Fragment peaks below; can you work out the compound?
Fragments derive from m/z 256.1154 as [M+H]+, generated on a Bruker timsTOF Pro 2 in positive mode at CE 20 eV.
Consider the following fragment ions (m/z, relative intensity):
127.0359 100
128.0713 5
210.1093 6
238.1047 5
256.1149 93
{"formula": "C13H15F2NO2", "smiles": "O=C(O)C1CCCN(Cc2ccc(F)cc2F)C1"}
